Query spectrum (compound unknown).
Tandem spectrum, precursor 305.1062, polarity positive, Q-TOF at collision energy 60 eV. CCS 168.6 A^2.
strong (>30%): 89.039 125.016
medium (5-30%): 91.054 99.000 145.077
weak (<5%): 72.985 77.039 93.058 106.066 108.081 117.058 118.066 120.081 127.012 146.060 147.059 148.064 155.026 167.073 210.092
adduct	[M+H]+
formula	C16H17ClN2O2
groups	amide, methoxy, aniline nitrogen, benzene ring, aryl chloride
smiles	COc1ccc(Cl)cc1CNc1cc(C)cc(C(N)=O)c1
name	3-{[(5-chloro-2-methoxyphenyl)methyl]amino}-5-methylbenzamide
